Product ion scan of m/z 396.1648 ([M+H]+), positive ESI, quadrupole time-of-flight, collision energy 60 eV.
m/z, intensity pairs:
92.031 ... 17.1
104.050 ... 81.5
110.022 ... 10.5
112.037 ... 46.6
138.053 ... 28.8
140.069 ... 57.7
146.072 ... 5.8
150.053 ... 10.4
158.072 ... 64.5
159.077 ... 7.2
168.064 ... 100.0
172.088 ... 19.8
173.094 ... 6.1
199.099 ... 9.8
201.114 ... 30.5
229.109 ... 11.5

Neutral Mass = 395.1569
Precursor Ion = C18H21F3N5O2+
Fragments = 168.064 C6H9F3NO+, 158.072 C9H8N3+, 140.069 C5H9F3N+, 112.037 C3H5F3N+, 104.050 C4H7FNO+
Formula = C18H20F3N5O2
Groups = amide, tertiary amine, benzene ring, morpholine, trifluoromethyl
Name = 3-{3-phenyl-5H,6H,7H,8H-[1,2,4]triazolo[4,3-a]pyrazine-7-carbonyl}-4-(2,2,2-trifluoroethyl)morpholine
Smiles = O=C(C1COCCN1CC(F)(F)F)N1CCn2c(nnc2-c2ccccc2)C1
